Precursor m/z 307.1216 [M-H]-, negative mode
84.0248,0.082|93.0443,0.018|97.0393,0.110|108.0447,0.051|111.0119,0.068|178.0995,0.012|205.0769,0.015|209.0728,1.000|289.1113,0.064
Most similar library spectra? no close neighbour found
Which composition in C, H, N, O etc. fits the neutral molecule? C14H17FN4O3
Interpreted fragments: 289.1113 C14H14FN4O2-; 209.0728 C10H10FN2O2-; 108.0447 C6H6NO-; 97.0393 C4H5N2O-; 84.0248 C4H3FN-
Which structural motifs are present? amide, alcohol, piperidine, aryl fluoride
Translate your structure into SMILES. OC1(Cc2nc(C)no2)CCCN(C(=O)c2cc(F)c[nH]2)C1
Instrument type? Bruker timsTOF Pro 2
Energy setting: stepped 20/40/60 eV
CCS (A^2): 188.8
